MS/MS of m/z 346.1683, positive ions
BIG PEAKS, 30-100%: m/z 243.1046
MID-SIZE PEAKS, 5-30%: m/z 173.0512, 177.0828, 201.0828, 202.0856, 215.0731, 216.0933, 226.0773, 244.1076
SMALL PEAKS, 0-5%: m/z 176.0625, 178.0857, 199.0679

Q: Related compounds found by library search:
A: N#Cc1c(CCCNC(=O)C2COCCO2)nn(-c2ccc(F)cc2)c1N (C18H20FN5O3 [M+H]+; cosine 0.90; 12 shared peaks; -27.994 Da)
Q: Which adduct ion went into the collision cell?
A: [M+H]+
Q: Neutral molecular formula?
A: C17H20FN5O2
Q: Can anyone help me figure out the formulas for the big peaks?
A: 243.1046 C13H12FN4+; 226.0773 C13H9FN3+; 216.0933 C12H11FN3+; 215.0731 C11H8FN4+; 201.0828 C12H10FN2+; 199.0679 C12H8FN2+; 176.0625 C9H7FN3+; 173.0512 C10H6FN2+
Q: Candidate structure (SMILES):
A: COCCC(=O)NCCCc1nn(-c2ccc(F)cc2)c(N)c1C#N
Q: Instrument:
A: Bruker timsTOF Pro 2
Q: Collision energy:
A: 40 eV
Q: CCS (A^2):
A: 186.4
